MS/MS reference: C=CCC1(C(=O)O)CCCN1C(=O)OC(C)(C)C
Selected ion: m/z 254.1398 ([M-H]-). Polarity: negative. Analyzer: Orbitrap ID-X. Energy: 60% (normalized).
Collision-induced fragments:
41.998 58 CNO-
57.034 100 C3H5O-
73.065 33 C4H9O-
108.081 9 C7H10N-
136.076 20 C8H10NO-
154.086 16 C8H12NO2-
